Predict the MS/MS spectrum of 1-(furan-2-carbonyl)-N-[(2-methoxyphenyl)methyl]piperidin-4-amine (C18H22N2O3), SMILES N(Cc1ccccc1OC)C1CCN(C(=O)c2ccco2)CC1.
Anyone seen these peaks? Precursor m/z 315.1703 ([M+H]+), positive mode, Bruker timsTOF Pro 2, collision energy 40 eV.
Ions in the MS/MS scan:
Dominant (30-100%):
91.0544 [C7H7+] 121.0652 [C8H9O+]
Intermediate (5-30%):
93.0703 [C7H9+]
